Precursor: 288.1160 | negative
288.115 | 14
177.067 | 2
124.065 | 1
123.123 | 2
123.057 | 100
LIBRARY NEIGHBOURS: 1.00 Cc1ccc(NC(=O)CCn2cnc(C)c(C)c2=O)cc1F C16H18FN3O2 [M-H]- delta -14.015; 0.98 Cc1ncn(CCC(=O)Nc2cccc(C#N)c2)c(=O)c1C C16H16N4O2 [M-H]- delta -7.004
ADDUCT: [M-H]-
CANDIDATE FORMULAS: C12H17F2N3O3 (-1.8 ppm), C15H16FN3O2 (+2.1 ppm), C14H21ClFNO2 (-4.2 ppm), C10H17ClFN7 (+5.1 ppm); 25 CHNOPSFCl formulas within 10 ppm
FORMULA: C15H16FN3O2
PRECURSOR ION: C15H15FN3O2-
FRAGMENTS: 123.057 C6H7N2O-
SMILES: Cc1ncn(CCC(=O)Nc2cccc(F)c2)c(=O)c1C
INSTRUMENT: Bruker timsTOF Pro 2
COLLISION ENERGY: 20 eV
CCS: 170.6
